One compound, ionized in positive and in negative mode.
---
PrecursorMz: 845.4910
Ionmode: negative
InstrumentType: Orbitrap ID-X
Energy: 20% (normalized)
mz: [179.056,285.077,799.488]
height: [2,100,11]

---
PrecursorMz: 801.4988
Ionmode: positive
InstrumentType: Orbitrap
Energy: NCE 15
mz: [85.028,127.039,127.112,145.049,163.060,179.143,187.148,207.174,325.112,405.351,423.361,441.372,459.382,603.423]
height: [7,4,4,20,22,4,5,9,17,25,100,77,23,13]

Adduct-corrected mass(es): 800.4928 from 845.4910 as [M+HCOO]-, 800.4915 from 801.4988 as [M+H]+.
- Deduce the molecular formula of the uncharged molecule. C42H72O14
- Assign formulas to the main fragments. from the [M+HCOO]- precursor, 799.488 C42H71O14-
- Output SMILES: CC(CCC(OC1OC(COC2OC(CO)C(O)C(O)C2O)C(O)C(O)C1O)C(C)(C)O)C1CCC2(C)C3CC=C4C(CCC(O)C4(C)C)C3(C)C(O)CC12C
- Which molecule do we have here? Mogroside IIA1
